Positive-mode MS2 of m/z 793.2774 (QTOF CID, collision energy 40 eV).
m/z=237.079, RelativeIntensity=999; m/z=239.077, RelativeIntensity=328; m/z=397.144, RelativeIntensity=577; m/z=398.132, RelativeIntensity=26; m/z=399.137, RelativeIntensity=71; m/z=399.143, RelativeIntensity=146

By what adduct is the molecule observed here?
[2M+H]+
What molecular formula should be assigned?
C21H21ClN4O2
Formula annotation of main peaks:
237.079 C12H14ClN2O+
Substructures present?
amide, tertiary amine, benzene ring, piperazine, aryl chloride
Putative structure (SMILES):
Cc1ccccc1-c1nnc(CN2CCN(C(=O)c3cccc(Cl)c3)CC2)o1
